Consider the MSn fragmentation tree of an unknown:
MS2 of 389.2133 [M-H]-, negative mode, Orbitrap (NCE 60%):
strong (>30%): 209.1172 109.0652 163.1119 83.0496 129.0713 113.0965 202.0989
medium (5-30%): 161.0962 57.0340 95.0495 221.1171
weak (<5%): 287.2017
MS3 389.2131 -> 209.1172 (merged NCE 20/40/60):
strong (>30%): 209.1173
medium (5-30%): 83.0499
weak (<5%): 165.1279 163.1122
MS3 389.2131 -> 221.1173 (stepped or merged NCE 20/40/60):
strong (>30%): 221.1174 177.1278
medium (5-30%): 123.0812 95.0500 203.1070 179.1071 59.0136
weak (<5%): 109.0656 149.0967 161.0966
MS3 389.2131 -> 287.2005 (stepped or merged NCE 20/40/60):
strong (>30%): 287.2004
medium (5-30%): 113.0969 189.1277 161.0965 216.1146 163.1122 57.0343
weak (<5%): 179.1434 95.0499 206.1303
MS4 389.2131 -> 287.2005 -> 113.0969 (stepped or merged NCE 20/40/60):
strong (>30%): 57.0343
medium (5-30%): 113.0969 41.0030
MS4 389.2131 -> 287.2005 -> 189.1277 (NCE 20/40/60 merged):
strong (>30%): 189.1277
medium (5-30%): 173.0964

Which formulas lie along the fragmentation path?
C20H31F2O5- -(C8H14F2O2)-> C12H17O3-
C20H31F2O5- -(C7H14F2O2)-> C13H17O3-
FORMULA	C20H32F2O5
SMILES	CCCCC(F)(F)C(=O)CCC1C(O)CC(=O)C1CCCCCCC(=O)O
NAME	Prostan-1-oic acid, 16,16-difluoro-11-hydroxy-9,15-dioxo-, (11alpha)-
